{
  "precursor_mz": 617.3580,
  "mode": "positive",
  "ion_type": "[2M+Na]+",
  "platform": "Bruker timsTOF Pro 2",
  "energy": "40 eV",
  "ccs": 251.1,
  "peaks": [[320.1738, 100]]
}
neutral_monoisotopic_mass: 297.1841. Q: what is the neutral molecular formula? C18H23N3O. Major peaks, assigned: 320.1738 C18H23N3NaO+.
